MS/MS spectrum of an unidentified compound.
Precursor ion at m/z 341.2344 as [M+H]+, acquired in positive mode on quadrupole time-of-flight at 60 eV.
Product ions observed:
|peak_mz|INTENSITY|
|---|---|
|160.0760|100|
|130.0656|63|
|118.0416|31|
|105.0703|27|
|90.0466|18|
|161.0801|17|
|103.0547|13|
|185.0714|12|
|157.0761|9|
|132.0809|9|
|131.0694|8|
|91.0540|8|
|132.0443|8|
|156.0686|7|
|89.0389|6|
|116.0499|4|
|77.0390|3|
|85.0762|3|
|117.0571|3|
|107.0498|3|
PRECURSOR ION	C20H29N4O+
FRAGMENTS	185.0714 C11H9N2O+, 157.0761 C10H9N2+, 156.0686 C10H8N2+, 103.0547 C8H7+, 91.0540 C7H7+, 90.0466 C7H6+, 89.0389 C7H5+, 77.0390 C6H5+
DIAGNOSTIC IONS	91.0540 = benzyl/tropylium, 77.0390 = phenyl
FORMULA	C20H28N4O
RDBE	9
GROUPS	amide, tertiary amine, benzene ring, imidazole
SMILES	C1(N(CCN(C)C)C(=O)c2ccc(Cn3ccnc3)cc2)CCCC1
NAME	N-cyclopentyl-N-[2-(dimethylamino)ethyl]-4-[(1H-imidazol-1-yl)methyl]benzamide
